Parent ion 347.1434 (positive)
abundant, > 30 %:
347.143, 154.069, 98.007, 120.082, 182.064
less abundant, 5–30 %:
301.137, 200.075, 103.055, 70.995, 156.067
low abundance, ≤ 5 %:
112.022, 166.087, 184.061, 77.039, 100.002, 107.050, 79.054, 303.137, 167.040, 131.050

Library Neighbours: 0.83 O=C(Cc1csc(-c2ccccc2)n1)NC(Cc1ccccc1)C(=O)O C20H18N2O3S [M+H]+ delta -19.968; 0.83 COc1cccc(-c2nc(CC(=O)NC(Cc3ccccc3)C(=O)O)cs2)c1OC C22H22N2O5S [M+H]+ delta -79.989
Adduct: [M+H]+
Formula: C18H22N2O3S
Fragments: 301.137 C17H21N2OS+, 182.064 C9H12NOS+, 154.069 C8H12NS+, 120.082 C8H10N+, 98.007 C4H4NS+
Diagnostic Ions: 120.082 = phenylalanine immonium, 77.039 = phenyl
Smiles: CC(C)(C)c1nc(CC(=O)NC(Cc2ccccc2)C(=O)O)cs1
Name: 2-[2-(2-tert-butyl-1,3-thiazol-4-yl)acetamido]-3-phenylpropanoic acid
Instrument: Bruker timsTOF Pro 2
Collision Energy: stepped 20/40/60 eV
Ccs: 183.9
